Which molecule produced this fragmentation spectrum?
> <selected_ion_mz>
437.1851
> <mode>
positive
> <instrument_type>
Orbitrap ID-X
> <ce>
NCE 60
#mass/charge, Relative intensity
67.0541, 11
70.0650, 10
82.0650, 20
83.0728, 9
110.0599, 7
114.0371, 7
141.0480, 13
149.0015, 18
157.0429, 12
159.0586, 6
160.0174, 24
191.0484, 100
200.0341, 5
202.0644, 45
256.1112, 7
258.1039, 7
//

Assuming [M+H]+, subtracting the adduct gives 437.1851 - 1.0073 = 436.1778 Da for the neutral.
Mass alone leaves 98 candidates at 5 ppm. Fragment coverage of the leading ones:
C18H30F2N4O2S2 0.0 ppm, 98%
C20H28N4O5S -0.5 ppm, 98%
C11H30FN8O5PS -0.8 ppm, 94%
C15H29ClN8O3S +1.5 ppm, 98%
C14H29N8O4PS +1.9 ppm, 98%
Equal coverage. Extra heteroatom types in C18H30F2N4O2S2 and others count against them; C20H28N4O5S stands (-0.5 ppm, RDBE 9).
Can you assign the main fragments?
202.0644 C7H12N3O2S+, loss of C13H17NO3
191.0484 C6H11N2O3S+, loss of C14H18N2O2
160.0174 C4H6N3O2S+, loss of C16H23NO3
157.0429 C6H9N2OS+, loss of C14H20N2O4
82.0650 C5H8N+, loss of C15H21N3O5S
70.0650 C4H8N+, loss of C16H21N3O5S
67.0541 C5H7+, loss of C15H22N4O5S
Record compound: N-(3,5-DIMETHOXYPHENYL)-1-{[1-(PROPAN-2-YL)-1H-IMIDAZOL-4-YL]SULFONYL}PIPERIDINE-4-CARBOXAMIDE [C20H28N4O5S] COc1cc(NC(=O)C2CCN(S(=O)(=O)c3cn(C(C)C)cn3)CC2)cc(OC)c1
